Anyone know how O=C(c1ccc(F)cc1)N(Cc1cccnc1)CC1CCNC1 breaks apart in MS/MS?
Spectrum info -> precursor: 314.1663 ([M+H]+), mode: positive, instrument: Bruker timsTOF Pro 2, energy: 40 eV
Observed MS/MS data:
82.066 (43)  92.050 (158)  94.066 (109)  95.030 (167)  121.077 (23)  123.025 (999)
